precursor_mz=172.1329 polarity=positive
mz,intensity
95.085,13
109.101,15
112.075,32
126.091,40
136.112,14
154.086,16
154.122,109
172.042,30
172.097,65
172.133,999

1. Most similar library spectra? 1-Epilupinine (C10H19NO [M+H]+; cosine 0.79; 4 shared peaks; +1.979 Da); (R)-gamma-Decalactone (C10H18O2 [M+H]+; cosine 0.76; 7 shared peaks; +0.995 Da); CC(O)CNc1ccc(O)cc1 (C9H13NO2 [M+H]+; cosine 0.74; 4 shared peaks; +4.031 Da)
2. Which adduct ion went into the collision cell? [M+H]+
3. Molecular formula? C9H17NO2
4. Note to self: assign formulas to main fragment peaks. 154.122 C9H16NO+, 126.091 C7H12NO+, 112.075 C6H10NO+
5. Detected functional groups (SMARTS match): carboxylic acid; secondary amine; piperidine
6. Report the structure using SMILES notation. CC1CNCCC1CCC(=O)O
7. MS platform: Orbitrap ID-X
8. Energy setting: NCE 20
